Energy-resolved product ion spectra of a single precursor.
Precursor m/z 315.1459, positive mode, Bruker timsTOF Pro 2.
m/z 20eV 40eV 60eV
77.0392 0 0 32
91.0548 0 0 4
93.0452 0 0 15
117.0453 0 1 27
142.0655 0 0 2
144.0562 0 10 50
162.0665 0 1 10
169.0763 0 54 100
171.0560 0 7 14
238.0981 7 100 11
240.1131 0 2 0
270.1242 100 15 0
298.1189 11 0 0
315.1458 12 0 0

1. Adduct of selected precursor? [M+H]+
2. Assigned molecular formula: C16H18N4O3
3. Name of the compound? (2S,4S)-4-methoxy-1-(4-phenoxypyrimidin-2-yl)pyrrolidine-2-carboxamide
4. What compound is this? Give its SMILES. COC1CC(C(N)=O)N(c2nccc(Oc3ccccc3)n2)C1
